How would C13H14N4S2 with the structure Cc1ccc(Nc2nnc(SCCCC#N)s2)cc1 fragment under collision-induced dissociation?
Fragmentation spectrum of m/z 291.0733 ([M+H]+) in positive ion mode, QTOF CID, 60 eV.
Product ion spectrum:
65.0386 <68>; 77.0387 <481> "C6H5+"; 79.0543 <360> "C6H7+"; 91.0544 <1000> "C7H7+"; 94.0656 <35> "C6H8N+"; 104.0496 <129> "C7H6N+"; 105.0569 <70> "C7H7N+"; 106.0655 <698> "C7H8N+"; 118.0530 <178>; 118.0655 <48>; 123.0269 <170>; 131.0609 <275>; 132.0684 <210>; 133.0761 <111>; 136.0219 <36>; 149.0289 <88>; 150.0261 <103>; 150.0378 <188>; 163.0325 <93>; 165.0486 <84>
CCS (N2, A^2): 165.7
